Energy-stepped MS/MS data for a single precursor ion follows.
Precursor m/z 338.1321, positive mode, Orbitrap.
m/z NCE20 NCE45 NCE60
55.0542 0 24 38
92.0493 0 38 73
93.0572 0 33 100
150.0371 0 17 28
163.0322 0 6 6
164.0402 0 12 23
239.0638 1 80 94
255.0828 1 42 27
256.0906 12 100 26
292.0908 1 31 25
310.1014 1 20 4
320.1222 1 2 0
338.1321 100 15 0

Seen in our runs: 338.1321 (C19H20N3OS+) tops the low-energy scan, 93.0572 (C6H7N+) tops the high-energy scan.
Note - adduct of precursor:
[M+H]+
Major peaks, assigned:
310.1014 C17H16N3OS+, 292.0908 C17H14N3S+, 256.0906 C14H14N3S+, 239.0638 C14H11N2S+, 164.0402 C8H8N2S+, 150.0371 C8H8NS+, 93.0572 C6H7N+, 92.0493 C6H6N+
What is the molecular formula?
C19H19N3OS
Which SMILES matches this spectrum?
c1ccc(C)c2nc(N(Cc3cccnc3)C(=O)C3CCC3)sc12
